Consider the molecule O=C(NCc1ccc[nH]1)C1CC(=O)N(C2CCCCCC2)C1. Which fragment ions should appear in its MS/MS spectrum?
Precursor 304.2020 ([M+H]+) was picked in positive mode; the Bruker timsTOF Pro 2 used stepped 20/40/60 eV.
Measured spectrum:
- Low abundance (≤ 5 %): 84.0448 97.1013 126.1281
- Less abundant (5–30 %): 100.0398 112.0396 129.0666
- Abundant (> 30 %): 80.0499 225.1603
